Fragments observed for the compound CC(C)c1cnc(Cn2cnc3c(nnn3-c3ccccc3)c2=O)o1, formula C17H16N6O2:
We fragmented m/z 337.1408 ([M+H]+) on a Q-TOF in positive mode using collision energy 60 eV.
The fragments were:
**dominant (30-100%)** 77.039 [C6H5+] 79.055 [C6H7+] 80.050 [C5H6N+] 81.058 [C5H7N+] 82.066 [C5H8N+] 94.066 [C6H8N+] 96.082 [C6H10N+]
**intermediate (5-30%)** 67.042 [C4H5N+] 68.051 [C4H6N+] 84.045 [C4H6NO+] 89.040 109.053 116.051 124.077 [C7H10NO+] 131.061 141.045
